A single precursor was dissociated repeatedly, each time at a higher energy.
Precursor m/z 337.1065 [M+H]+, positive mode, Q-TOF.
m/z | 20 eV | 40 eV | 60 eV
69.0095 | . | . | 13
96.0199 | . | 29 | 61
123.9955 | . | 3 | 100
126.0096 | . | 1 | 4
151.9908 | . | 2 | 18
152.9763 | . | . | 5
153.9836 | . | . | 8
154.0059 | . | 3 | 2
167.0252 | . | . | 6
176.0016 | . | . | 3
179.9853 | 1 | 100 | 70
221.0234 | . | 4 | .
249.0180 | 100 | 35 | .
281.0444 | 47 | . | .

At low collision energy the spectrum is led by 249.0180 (C10H6ClN4O2+); at high energy, 123.9955 (C6H3ClN+) takes over.
1. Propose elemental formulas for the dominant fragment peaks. 281.0444 C11H10ClN4O3+, 249.0180 C10H6ClN4O2+, 179.9853 C8H3ClNO2+, 151.9908 C7H3ClNO+, 123.9955 C6H3ClN+, 96.0199 C3H2N3O+
2. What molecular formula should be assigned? C15H17ClN4O3
3. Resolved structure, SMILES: COC(=O)c1cc(NC(=O)c2ncn(C(C)(C)C)n2)ccc1Cl
